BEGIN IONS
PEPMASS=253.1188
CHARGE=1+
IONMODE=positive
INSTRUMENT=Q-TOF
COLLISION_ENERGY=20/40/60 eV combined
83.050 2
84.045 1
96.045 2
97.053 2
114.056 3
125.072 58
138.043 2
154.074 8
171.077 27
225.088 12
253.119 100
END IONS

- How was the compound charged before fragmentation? [M+H]+
- What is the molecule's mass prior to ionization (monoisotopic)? 252.1110
- Parent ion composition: C12H17N2O4+
- What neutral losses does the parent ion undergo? C2H4 (ethylene) to 225.088
- Deduce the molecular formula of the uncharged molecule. C12H16N2O4
- Anyone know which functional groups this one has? ester; pyrimidine
- Structural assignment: Cn1c(COC(=O)C2CCC2)cc(=O)n(C)c1=O
